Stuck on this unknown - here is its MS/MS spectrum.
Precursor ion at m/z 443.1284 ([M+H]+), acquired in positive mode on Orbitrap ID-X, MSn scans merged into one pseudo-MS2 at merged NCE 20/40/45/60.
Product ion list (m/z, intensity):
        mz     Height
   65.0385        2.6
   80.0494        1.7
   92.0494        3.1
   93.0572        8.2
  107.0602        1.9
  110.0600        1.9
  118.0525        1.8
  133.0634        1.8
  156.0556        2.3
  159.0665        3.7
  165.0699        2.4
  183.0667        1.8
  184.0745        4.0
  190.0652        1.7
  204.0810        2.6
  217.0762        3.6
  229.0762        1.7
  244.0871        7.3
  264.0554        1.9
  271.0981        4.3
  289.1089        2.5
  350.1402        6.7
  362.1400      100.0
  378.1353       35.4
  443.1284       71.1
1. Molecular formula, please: C23H18N6O2S
2. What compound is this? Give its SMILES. NS(=O)(=O)c1ccc(Nc2nc(-c3cccc(-c4ccccc4)c3)c3[nH]cnc3n2)cc1
3. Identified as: CDK2 inhibitor 73
